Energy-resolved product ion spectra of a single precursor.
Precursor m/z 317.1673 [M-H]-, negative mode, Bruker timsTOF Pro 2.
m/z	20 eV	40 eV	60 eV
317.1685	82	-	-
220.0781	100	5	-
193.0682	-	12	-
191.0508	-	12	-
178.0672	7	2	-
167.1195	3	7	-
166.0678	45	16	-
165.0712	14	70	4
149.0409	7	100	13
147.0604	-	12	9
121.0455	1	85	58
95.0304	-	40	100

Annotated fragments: 166.0678 C9H9FNO-, 149.0409 C9H6FO-, 121.0455 C8H6F-, 95.0304 C6H4F-. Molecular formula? C18H23FN2O2. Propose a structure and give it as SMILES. CCC(CC)c1cc(CNC(=O)CCc2ccc(F)cc2)on1.
